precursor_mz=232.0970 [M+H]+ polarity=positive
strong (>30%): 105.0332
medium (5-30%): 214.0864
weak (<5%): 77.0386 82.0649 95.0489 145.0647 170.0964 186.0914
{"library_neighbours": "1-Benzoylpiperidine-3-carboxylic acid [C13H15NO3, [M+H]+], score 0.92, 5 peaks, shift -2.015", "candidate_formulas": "C5H15ClFN5O2 (-0.5 ppm), C13H13NO3 (+0.8 ppm), C11H15F2NS (+1.7 ppm), C8H16F3NOS (-3.2 ppm); 7 CHNOPSFCl formulas within 5 ppm", "formula": "C13H13NO3", "fragments": "214.0864 C13H12NO2+; 105.0332 C7H5O+", "diagnostic_ions": "105.0332 = benzoyl", "smiles": "O=C(c1ccccc1)N1CC2CC1(C(=O)O)C2", "instrument": "Orbitrap ID-X", "collision_energy": "NCE 30"}
